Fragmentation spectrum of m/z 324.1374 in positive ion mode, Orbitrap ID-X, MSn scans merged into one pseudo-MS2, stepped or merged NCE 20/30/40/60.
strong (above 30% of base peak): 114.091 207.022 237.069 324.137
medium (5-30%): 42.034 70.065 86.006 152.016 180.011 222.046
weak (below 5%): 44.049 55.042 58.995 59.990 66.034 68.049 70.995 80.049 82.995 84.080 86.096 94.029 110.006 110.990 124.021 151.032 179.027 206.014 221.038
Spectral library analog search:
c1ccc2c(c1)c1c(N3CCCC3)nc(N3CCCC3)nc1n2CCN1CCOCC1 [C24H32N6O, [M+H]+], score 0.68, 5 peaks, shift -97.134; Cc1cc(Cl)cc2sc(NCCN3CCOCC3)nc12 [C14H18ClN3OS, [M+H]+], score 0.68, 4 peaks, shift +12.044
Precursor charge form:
[M+H]+
Possible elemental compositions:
C15H21N3O3S (-0.7 ppm), C13H23FNO5P (+1.0 ppm), C13H15F2N7O (-1.5 ppm), C12H22FN3O4S (-4.3 ppm), C16H22NO4P (+4.6 ppm); 19 CHNOPSFCl formulas within 5 ppm
Identify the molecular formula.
C15H21N3O3S
Annotate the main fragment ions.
237.069 C11H13N2O2S+; 222.046 C10H10N2O2S+; 207.022 C9H7N2O2S+; 180.011 C8H6NO2S+; 152.016 C7H6NOS+; 114.091 C6H12NO+; 70.065 C4H8N+; 42.034 C2H4N+
Enter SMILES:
c1cc(OC)c2sc(NCCN3CCOCC3)nc2c1OC
